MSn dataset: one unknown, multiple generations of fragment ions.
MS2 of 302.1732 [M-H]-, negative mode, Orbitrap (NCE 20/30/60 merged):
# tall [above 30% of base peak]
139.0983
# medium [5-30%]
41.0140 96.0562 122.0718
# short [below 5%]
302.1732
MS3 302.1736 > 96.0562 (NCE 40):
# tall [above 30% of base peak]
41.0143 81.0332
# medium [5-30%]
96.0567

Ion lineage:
C14H20N7O- -(C10H14N4O)-> C4H6N3-
formula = C14H21N7O
smiles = CCc1nc(C(C)NC(=O)NC2CCCc3cn[nH]c32)n[nH]1
